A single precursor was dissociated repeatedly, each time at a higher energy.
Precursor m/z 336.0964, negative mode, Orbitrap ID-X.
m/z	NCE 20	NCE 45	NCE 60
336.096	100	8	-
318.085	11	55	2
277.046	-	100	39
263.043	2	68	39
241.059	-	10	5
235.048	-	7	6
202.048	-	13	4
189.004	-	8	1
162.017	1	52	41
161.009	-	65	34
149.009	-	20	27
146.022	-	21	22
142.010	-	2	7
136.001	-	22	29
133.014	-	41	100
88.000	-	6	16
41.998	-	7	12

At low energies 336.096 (C16H13F3N3O2-) dominates the spectrum; 133.014 (C5H2F3N-) does so at high energies.
Selected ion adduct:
[M-H]-
MS2 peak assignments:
318.085 C16H11F3N3O-; 241.059 C11H8F3N2O-; 146.022 C6H3F3N-; 133.014 C5H2F3N-; 41.998 CNO-
Give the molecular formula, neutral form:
C16H14F3N3O2
Write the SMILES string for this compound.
O=C(c1cc(C(F)(F)F)c[nH]c1=O)N(Cc1ccccn1)C1CC1
